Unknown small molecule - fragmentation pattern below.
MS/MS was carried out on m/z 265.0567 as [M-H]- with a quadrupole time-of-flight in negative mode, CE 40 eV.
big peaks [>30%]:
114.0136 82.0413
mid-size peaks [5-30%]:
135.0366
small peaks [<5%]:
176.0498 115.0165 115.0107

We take [M-H]-, so the intact neutral weighs 265.0567 + 1.0073 = 266.0640 Da.
Mass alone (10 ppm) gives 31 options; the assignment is C11H11FN4OS, error +0.8 ppm, RDBE 8.
Here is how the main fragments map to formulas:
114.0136 C3H4N3S-, loss of C8H6FNO
82.0413 C3H4N3-, loss of C8H6FNOS
Likely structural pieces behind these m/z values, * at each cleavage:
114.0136 *Sc1nncn1C
82.0413 *c1nncn1C
Compound: Cn1cnnc1SCC(=O)Nc1ccc(F)cc1; Formula: C11H11FN4OS
